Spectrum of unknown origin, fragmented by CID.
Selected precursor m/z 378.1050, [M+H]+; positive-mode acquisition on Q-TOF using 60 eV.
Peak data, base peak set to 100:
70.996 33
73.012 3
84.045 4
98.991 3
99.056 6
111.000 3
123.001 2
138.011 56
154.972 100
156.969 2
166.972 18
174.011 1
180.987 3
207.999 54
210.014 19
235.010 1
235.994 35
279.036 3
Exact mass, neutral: 377.0965
Which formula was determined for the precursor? C18H21ClN3O2S+
Can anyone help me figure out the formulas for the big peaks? 279.036 C13H12ClN2OS+, 235.994 C11H7ClNOS+, 210.014 C10H9ClNS+, 207.999 C10H7ClNS+, 99.056 C4H7N2O+, 84.045 C4H6NO+
What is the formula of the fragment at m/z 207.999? C10H7ClNS+
Seeing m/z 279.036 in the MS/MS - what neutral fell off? C5H9NO
Chemical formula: C18H20ClN3O2S
Count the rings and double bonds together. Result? 10
Which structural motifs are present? amide, lactam, benzene ring, thiazole, aryl chloride
Compound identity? 2-(3-chlorophenyl)-4-methyl-N-[2-oxo-1-(propan-2-yl)pyrrolidin-3-yl]-1,3-thiazole-5-carboxamide
Suggested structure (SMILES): Cc1nc(-c2cccc(Cl)c2)sc1C(=O)NC1CCN(C(C)C)C1=O
